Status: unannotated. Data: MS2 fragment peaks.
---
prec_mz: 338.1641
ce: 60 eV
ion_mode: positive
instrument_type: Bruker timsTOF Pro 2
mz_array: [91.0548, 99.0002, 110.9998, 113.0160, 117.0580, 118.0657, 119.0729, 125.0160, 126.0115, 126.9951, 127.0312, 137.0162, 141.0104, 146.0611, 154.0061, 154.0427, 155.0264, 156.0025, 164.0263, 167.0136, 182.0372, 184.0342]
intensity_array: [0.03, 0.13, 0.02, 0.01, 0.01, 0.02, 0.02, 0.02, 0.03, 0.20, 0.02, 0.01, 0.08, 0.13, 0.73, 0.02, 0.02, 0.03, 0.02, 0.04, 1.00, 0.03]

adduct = [M+H]+
formula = C17H24ClN3O2
groups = amide; secondary amine; aniline nitrogen; benzene ring; piperidine; aryl chloride
smiles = CNCC1CCCN(C(=O)CN2CCOc3ccc(Cl)cc32)C1
